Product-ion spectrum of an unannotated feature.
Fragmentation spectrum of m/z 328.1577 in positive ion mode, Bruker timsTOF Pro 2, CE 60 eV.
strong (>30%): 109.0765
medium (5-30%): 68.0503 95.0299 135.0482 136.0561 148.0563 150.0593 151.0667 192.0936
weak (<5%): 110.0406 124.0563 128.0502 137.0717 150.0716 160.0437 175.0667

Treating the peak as [M+H]+ leaves a neutral of 328.1577 - 1.0073 = 327.1504 Da.
Elemental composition C17H18FN5O (+2.7 ppm, RDBE 11), picked from 35 formulas within 10 ppm.
Diagnostic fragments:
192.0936 C10H11FN3+, loss of C7H8N2O
175.0667 C10H8FN2+, loss of C7H11N3O
160.0437 C9H5FN2+, loss of C8H14N3O
109.0765 C6H9N2+, loss of C11H10FN3O
95.0299 C6H4F+, loss of C11H15N5O
Q: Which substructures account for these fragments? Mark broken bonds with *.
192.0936 *Nc1cc(C)n(-c2cccc(F)c2)n1
175.0667 *c1cc(C)n(-c2cccc(F)c2)n1
160.0437 *c1cc(*)n(-c2cccc(F)c2)n1
109.0765 *Cc1c(C)n[nH]c1C
Annotated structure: 2-(3,5-dimethyl-1H-pyrazol-4-yl)-N-[1-(3-fluorophenyl)-5-methyl-1H-pyrazol-3-yl]acetamide (C17H18FN5O), c1(NC(=O)Cc2c(C)n[nH]c2C)cc(C)n(-c2cccc(F)c2)n1
